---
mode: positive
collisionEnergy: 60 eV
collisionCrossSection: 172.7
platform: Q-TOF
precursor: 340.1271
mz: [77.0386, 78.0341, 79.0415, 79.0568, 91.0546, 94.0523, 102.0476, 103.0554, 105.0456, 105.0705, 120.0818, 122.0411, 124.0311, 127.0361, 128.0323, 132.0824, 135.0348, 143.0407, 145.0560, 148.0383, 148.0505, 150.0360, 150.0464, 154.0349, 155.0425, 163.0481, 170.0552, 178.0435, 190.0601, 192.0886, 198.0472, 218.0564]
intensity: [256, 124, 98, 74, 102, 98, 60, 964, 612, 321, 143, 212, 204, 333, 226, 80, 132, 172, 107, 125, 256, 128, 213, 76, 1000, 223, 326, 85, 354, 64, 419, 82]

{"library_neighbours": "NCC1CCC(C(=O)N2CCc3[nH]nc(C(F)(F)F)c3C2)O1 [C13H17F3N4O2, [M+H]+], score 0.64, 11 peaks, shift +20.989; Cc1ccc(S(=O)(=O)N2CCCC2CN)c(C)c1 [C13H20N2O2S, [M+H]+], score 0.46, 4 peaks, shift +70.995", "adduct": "[M+H]+", "formula": "C16H16F3N3O2", "fragments": "198.0472 C8H6F2N3O+, 190.0601 C9H8N3O2+, 77.0386 C6H5+", "smiles": "O=C(C(O)Cc1ccccc1)N1CCc2[nH]nc(C(F)(F)F)c2C1"}
